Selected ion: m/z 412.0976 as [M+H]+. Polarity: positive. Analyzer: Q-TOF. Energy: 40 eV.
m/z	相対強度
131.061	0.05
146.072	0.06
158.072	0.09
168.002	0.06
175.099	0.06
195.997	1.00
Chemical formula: C20H15ClFN5O2. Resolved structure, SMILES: Fc1cccc(Cl)c1-c1noc(C)c1C(=O)NCc1nncn1-c1ccccc1. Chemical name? 3-(2-chloro-6-fluorophenyl)-5-methyl-N-[(4-phenyl-4H-1,2,4-triazol-3-yl)methyl]-1,2-oxazole-4-carboxamide.
